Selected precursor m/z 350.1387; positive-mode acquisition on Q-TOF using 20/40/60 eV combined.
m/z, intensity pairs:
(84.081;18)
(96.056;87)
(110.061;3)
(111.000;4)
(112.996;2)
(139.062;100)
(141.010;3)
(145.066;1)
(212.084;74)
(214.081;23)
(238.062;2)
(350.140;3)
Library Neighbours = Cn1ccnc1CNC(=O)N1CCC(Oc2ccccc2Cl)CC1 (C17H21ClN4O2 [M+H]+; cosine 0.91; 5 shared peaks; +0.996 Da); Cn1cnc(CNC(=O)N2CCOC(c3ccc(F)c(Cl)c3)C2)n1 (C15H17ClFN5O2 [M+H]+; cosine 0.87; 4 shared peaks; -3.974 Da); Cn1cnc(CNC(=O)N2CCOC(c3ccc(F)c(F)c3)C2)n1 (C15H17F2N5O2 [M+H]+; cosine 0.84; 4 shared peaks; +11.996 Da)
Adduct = [M+H]+
Candidate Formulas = C16H20ClN5O2 (+2.5 ppm), C19H18F3NO2 (+7.0 ppm), C17H23N3OS2 (+9.1 ppm); 72 CHNOPSFCl formulas within 10 ppm
Formula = C16H20ClN5O2
Fragments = 212.084 C11H15ClNO+, 141.010 C7H6ClO+, 139.062 C5H7N4O+, 111.000 C6H4Cl+, 96.056 C4H6N3+, 84.081 C5H10N+
Smiles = Cn1ncnc1CNC(=O)N1CCC(Oc2ccccc2Cl)CC1
Name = 4-(2-chlorophenoxy)-N-[(1-methyl-1H-1,2,4-triazol-5-yl)methyl]piperidine-1-carboxamide
